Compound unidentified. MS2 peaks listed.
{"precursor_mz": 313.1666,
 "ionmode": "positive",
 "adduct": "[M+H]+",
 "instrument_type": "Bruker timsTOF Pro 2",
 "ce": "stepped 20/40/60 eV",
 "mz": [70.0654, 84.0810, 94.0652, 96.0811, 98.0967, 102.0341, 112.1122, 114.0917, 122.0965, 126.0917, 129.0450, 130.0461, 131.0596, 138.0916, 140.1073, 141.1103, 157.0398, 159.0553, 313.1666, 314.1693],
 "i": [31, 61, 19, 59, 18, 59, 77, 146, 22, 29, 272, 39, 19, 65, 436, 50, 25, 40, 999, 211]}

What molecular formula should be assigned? C17H20N4O2
Structure, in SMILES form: O=C(NCC1CN2CCCC2CO1)c1cnc2ccccc2n1
